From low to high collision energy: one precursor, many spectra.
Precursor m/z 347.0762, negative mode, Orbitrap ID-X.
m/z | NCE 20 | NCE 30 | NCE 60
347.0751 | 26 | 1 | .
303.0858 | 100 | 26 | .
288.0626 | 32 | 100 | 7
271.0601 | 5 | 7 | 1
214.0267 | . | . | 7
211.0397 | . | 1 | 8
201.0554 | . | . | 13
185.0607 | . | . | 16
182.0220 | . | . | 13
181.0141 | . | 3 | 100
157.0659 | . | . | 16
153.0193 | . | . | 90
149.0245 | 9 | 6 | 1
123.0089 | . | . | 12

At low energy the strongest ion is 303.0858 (C16H15O6-), but at high energy 181.0141 (C8H5O5-) outgrows it.
{"adduct": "[M-H]-", "fragments": "303.0858 C16H15O6-; 288.0626 C15H12O6-; 182.0220 C8H6O5-; 181.0141 C8H5O5-; 153.0193 C7H5O4-; 123.0089 C6H3O3-", "formula": "C17H16O8", "smiles": "COc1cc(O)c(Oc2cc(C)cc(O)c2C(=O)O)c(C(=O)OC)c1"}
